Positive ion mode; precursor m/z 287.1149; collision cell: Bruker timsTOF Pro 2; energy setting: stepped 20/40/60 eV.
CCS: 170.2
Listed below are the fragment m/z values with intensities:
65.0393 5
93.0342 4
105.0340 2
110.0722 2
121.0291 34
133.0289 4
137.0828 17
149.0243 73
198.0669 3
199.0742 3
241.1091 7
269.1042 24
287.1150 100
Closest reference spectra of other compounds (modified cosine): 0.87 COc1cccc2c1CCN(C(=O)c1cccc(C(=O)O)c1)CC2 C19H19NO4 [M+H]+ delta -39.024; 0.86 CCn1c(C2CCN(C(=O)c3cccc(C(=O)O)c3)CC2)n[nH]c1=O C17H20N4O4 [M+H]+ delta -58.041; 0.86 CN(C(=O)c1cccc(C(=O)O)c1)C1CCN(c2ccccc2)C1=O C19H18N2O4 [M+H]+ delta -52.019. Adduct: [M+H]+. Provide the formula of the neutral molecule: C14H14N4O3. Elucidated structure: Cc1nnc2n1CCN(C(=O)c1cccc(C(=O)O)c1)C2.
